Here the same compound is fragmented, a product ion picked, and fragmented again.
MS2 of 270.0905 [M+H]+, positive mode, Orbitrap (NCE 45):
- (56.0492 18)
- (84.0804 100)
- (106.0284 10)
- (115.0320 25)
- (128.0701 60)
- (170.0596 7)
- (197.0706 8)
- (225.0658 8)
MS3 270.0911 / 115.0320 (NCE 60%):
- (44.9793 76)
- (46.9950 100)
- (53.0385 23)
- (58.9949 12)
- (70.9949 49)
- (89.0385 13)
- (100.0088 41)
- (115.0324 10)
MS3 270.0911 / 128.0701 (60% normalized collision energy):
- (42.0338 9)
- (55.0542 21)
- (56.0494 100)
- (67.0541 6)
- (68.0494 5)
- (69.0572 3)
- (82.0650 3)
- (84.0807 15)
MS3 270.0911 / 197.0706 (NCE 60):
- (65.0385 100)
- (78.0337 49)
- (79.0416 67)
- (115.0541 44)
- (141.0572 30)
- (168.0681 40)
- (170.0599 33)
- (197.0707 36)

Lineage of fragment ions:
C11H16N3O3S+, minus C7H9NO3 gives C4H7N2S+
C11H16N3O3S+, minus C5H6N2OS gives C6H10NO2+
Assigned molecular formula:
C11H15N3O3S
Any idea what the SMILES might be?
CCc1nnsc1C(=O)N1CCCC(C(=O)O)C1
